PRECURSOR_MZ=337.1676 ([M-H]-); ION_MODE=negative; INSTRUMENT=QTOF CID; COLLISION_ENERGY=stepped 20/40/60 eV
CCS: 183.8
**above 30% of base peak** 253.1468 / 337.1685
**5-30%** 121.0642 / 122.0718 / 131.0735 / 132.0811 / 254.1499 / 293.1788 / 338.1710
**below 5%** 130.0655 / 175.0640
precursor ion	C19H21N4O2-
formula	C19H22N4O2
rdbe	11
smiles	O=C(O)c1cccc2c1CCCN2Cc1nnc(C2CC2)n1C1CC1
